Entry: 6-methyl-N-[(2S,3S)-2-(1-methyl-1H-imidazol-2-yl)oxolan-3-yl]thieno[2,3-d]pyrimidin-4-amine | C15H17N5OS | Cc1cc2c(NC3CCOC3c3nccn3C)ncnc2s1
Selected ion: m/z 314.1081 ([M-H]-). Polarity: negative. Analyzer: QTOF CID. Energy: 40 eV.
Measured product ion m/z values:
high: [164.029 [C7H6N3S-]]
mid: [81.046 [C4H5N2-]	110.006	177.049 [C9H9N2S-]	202.043 [C10H8N3S-]]
low: [65.015 [C3HN2-]	136.011 [C6H4N2S-]	143.061	314.105 [C15H16N5OS-]]
